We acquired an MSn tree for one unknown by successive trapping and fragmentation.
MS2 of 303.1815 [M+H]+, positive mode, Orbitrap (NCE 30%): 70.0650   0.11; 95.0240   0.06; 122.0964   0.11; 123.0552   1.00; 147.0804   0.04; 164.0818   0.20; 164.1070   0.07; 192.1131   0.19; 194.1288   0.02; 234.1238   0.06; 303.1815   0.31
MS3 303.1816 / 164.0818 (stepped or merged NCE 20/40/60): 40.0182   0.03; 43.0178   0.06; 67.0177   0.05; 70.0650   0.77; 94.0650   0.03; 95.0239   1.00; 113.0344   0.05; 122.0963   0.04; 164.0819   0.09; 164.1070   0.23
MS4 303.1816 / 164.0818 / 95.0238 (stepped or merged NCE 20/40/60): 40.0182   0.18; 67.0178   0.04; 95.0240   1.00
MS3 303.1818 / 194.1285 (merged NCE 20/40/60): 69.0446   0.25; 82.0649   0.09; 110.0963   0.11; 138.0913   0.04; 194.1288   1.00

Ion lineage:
C16H23N4O2+, minus C8H13NO gives C8H10N3O+, minus C4H7N gives C4H3N2O+
C16H23N4O2+, minus C6H7NO gives C10H16N3O+
FORMULA	C16H22N4O2
SMILES	CCc1onc(C)c1C1CCCN1C(=O)c1ccnn1CC
NAME	5-ETHYL-4-[1-(1-ETHYL-1H-PYRAZOLE-5-CARBONYL)PYRROLIDIN-2-YL]-3-METHYL-1,2-OXAZOLE
